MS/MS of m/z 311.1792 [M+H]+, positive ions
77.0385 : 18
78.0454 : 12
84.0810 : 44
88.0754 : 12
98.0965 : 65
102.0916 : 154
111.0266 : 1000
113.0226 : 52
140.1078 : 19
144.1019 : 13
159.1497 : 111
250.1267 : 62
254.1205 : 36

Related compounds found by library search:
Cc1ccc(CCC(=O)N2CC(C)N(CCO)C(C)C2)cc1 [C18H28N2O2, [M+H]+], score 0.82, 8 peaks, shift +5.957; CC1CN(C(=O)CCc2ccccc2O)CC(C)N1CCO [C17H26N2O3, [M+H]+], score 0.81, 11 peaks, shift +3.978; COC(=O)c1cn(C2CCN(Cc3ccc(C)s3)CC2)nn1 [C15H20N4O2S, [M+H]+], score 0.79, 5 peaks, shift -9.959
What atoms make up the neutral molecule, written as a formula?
C16H26N2O2S
Precursor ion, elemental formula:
C16H27N2O2S+
Calc. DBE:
5
Q: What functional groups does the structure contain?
amide; alcohol; tertiary amine; piperazine; thiophene
Identify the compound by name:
1-[(3R,5S)-4-(2-hydroxyethyl)-3,5-dimethylpiperazin-1-yl]-3-(5-methylthiophen-2-yl)propan-1-one
Connectivity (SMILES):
Cc1ccc(CCC(=O)N2CC(C)N(CCO)C(C)C2)s1
Which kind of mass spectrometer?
Bruker timsTOF Pro 2
Collision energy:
40 eV
Collision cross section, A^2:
168.5
